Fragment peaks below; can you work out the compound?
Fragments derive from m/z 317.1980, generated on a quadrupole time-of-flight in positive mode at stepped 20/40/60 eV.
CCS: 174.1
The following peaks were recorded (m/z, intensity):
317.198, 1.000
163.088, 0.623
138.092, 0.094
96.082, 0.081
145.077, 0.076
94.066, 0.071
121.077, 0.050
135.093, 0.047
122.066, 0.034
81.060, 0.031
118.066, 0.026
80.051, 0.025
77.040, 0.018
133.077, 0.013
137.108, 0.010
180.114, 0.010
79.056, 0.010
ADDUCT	[M+H]+
NEUTRAL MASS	316.1899
PRECURSOR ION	C17H25N4O2+
FRAGMENTS	163.088 C9H11N2O+; 138.092 C8H12NO+; 96.082 C6H10N+
FORMULA	C17H24N4O2
RDBE	8
GROUPS	amide, pyrimidine
SMILES	Cc1ncc(C(=O)NC(C)Cc2c(C)noc2C)c(C(C)C)n1
